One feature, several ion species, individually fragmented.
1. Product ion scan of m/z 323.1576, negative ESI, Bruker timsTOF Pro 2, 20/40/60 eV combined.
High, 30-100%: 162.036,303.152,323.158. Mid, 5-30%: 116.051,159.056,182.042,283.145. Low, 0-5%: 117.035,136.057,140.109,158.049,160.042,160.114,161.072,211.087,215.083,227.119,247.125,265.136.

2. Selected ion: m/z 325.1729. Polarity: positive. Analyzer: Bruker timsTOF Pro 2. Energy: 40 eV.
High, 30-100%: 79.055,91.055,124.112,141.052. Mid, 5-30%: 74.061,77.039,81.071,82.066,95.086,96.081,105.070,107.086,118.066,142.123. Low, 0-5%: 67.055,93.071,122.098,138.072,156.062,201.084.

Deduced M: 324.1649 from 323.1576 as [M-H]-, 324.1656 from 325.1729 as [M+H]+.
{"formula": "C17H22F2N2O2", "fragments": "from the [M+H]+ precursor, 141.052 C8H7F2+; 124.112 C8H14N+; 96.081 C6H10N+; 95.086 C7H11+; 91.055 C7H7+", "smiles": "O=C(NC(c1ccccc1)C(F)F)N1CCC(O)CC12CCC2"}
